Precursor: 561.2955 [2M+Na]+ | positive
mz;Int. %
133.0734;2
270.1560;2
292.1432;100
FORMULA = C16H19N3O
PRECURSOR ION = C32H38N6NaO2+
SMILES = Cc1nn(C)cc1C(=O)N1CCCCc2ccccc21
INSTRUMENT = Bruker timsTOF Pro 2
COLLISION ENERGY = 40 eV
CCS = 240.4
